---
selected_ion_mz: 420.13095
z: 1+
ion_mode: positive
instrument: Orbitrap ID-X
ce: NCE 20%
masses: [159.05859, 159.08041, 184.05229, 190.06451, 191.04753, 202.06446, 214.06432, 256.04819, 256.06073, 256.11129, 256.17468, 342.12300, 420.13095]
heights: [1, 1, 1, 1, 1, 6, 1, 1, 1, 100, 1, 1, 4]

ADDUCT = [M+H]+
FORMULA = C16H20F3N5O3S
PRECURSOR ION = C16H21F3N5O3S+
SMILES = C(F)(F)(F)c1ccnc(OC2CCN(S(=O)(=O)c3cn(C(C)C)cn3)CC2)n1
